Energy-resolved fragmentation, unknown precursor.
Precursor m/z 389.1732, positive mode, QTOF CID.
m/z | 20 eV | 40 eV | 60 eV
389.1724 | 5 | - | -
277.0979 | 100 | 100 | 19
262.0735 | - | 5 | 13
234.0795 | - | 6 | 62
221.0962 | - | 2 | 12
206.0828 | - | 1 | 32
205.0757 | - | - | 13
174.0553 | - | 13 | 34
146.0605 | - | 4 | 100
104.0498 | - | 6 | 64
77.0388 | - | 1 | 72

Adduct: [M+H]+
Fragments: 277.0979 C17H13N2O2+; 262.0735 C14H8N5O+; 206.0828 C14H10N2+; 205.0757 C14H9N2+; 77.0388 C6H5+
Formula: C21H20N6O2
Smiles: COc1ccc(-c2nn(-c3ccccc3)cc2C(=O)N(C)Cc2nnc[nH]2)cc1
